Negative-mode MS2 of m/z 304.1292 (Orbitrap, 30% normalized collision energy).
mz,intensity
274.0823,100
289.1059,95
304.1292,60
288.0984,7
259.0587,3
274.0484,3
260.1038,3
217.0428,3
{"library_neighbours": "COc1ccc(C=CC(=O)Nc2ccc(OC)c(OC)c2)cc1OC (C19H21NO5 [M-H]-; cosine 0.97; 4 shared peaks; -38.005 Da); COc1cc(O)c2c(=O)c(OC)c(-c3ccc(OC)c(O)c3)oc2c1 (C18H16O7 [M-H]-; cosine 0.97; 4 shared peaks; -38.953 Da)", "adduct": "[M-H]-", "neutral_mass": "305.1376", "candidate_formulas": "C10H19F4N3O3 (+0.7 ppm), C10H20ClN7O2 (-0.7 ppm), C11H23F3NO3P (-0.9 ppm), C15H19N3O4 (-3.5 ppm); 12 CHNOPSFCl formulas within 5 ppm", "formula": "C15H19N3O4", "smiles": "COc1cc(C(=O)Nc2cc(C)nn2C)cc(OC)c1OC"}
